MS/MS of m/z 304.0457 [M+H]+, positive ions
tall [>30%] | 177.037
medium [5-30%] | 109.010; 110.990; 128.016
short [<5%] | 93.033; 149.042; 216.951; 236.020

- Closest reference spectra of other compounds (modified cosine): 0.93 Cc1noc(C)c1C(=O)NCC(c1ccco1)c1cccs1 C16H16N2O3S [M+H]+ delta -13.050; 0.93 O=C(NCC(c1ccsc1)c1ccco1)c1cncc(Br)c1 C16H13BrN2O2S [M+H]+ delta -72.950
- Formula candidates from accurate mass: C15H13NO2S2 (-1.1 ppm), C9H12F3NO5S (-1.3 ppm), C9H10ClN5O5 (+4.5 ppm); 28 CHNOPSFCl formulas within 5 ppm
- Formula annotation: C15H13NO2S2
- Elemental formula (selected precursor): C15H14NO2S2+
- SMILES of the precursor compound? O=C(NCC(c1ccsc1)c1ccco1)c1cccs1
- Which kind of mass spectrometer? Orbitrap ID-X
- Collision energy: NCE 20%
